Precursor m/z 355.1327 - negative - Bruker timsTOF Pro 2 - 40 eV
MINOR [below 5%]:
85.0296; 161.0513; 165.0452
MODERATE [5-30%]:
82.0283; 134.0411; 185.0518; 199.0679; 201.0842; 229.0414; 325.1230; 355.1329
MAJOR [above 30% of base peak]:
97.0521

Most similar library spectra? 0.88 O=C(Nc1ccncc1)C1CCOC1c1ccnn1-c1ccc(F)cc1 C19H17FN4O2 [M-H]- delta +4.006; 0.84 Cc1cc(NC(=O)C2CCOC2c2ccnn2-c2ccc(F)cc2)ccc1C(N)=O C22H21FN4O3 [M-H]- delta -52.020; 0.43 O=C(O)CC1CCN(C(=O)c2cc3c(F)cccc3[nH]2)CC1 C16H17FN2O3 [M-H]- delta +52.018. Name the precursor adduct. [M-H]-. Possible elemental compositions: C17H17FN6O2 (+0.8 ppm), C16H30ClFOS2 (-3.1 ppm), C12H18ClFN10 (+3.2 ppm), C15H27F2O3PS (+3.7 ppm), C14H21FN6O2S (-8.7 ppm); 78 CHNOPSFCl formulas within 10 ppm. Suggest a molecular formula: C17H17FN6O2. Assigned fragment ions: 325.1230 C16H14FN6O-; 229.0414 C12H6FN2O2-; 201.0842 C12H10FN2-; 199.0679 C12H8FN2-; 185.0518 C11H6FN2-; 161.0513 C9H6FN2-; 97.0521 C3H5N4-; 82.0283 C4H4NO-. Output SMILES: Cn1ncnc1NC(=O)C1CCOC1c1ccnn1-c1ccc(F)cc1.
